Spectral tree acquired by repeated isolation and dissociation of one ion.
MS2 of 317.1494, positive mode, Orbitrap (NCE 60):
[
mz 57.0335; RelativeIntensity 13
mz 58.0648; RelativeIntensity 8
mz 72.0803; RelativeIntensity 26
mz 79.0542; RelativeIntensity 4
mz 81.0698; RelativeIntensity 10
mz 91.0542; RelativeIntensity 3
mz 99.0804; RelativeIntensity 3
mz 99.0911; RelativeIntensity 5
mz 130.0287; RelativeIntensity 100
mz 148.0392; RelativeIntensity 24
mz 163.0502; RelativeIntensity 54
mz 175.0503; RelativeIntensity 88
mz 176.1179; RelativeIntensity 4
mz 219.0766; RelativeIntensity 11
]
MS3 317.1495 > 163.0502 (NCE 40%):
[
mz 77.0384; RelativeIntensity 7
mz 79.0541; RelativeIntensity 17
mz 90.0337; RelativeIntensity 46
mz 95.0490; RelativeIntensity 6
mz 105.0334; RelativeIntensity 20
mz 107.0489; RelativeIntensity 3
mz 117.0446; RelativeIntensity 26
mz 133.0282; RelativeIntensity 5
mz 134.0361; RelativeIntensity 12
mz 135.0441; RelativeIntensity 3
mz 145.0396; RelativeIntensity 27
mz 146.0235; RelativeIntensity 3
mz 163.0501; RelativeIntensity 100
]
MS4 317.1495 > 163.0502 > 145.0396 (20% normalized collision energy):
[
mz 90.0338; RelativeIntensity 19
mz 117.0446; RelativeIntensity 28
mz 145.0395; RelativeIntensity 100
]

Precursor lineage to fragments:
C17H21N2O4+ -(C9H14O2)-> C8H7N2O2+ -(H2O)-> C8H5N2O+
Adduct	[M+H]+
Formula	C17H20N2O4
Smiles	O=c1[nH]n(CC2COC3(CCCCC3)O2)c(=O)c2ccccc12
